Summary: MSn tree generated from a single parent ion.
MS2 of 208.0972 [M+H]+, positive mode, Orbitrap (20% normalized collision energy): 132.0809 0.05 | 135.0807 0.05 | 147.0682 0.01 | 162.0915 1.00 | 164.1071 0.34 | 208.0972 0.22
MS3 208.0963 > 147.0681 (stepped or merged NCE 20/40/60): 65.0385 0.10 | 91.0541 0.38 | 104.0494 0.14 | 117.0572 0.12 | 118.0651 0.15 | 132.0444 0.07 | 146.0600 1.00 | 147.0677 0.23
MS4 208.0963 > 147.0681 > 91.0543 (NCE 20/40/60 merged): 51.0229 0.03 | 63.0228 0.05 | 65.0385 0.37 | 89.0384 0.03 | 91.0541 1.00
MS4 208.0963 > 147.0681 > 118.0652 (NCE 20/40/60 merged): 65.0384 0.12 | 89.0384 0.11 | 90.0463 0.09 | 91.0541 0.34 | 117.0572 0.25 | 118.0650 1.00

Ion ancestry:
C11H14NO3+ -(C2H5O2)-> C9H9NO+ -(C2H2NO)-> C7H7+
C11H14NO3+ -(C2H5O2)-> C9H9NO+ -(CHO)-> C8H8N+
Formula: C11H13NO3
Smiles: COc1cccc2c1CCNC2C(=O)O
